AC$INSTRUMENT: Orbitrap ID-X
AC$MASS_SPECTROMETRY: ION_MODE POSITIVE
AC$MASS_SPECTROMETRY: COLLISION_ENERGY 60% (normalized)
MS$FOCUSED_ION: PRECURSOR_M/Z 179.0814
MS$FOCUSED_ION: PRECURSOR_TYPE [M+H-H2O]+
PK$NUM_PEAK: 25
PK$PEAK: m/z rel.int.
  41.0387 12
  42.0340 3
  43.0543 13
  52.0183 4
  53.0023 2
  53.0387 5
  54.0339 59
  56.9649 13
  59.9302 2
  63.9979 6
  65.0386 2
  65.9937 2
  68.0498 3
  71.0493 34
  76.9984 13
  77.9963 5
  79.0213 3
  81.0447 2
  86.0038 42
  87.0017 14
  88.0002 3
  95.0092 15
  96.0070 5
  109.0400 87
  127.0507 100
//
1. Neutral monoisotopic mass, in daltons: 196.0848
2. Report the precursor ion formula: C9H11N2O2+
3. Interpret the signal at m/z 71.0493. C4H7O+
4. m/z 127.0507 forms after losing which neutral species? C4H4
5. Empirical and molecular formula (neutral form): C9H12N2O3
6. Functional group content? carboxylic acid, pyrazole
7. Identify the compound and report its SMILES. Cn1nc(C(=O)O)cc1C1CCCO1
